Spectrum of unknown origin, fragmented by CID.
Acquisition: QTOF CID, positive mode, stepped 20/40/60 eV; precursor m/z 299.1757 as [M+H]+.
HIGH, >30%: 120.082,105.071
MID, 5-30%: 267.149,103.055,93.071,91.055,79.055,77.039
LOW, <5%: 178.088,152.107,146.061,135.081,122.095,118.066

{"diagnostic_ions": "91.055 = benzyl/tropylium; 77.039 = phenyl", "formula": "C18H22N2O2", "smiles": "N(Cc1cccc(C)c1)C(=O)NCc1ccccc1COC"}
